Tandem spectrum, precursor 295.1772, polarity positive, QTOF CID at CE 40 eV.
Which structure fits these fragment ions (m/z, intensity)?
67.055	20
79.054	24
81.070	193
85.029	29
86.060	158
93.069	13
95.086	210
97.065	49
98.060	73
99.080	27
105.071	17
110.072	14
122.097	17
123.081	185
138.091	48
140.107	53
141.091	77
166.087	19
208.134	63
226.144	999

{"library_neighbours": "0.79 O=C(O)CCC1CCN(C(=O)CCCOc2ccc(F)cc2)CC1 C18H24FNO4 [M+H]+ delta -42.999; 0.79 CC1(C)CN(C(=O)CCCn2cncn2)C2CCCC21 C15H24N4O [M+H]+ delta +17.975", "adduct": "[M+H]+", "formula": "C14H22N4O3", "fragments": "226.144 C12H20NO3+; 123.081 C8H11O+; 95.086 C7H11+; 86.060 C4H8NO+; 81.070 C6H9+", "groups": "carboxylic acid, amide, piperidine", "smiles": "O=C(O)CCC1CCCCN1C(=O)CCCn1cncn1"}
